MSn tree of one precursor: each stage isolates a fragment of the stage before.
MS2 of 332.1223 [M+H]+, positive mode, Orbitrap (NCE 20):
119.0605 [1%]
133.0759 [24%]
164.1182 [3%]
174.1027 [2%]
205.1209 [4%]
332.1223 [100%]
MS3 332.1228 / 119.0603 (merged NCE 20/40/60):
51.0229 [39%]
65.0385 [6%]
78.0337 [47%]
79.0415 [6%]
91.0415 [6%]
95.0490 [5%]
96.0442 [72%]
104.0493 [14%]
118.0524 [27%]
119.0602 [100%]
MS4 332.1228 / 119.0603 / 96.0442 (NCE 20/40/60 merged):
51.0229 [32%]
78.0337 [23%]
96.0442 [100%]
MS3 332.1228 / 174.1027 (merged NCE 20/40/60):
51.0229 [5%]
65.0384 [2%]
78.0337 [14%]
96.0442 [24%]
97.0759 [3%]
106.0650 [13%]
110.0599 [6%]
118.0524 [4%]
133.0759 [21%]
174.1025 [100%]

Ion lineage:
C17H19FN3OS+, minus C10H12FNOS gives C7H7N2+
C17H19FN3OS+, minus C7H7FOS gives C10H12N3+
1. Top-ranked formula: C17H18FN3OS
2. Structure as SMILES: CN(C(=O)CSc1ccc(F)cc1)C1CN(c2ccccn2)C1
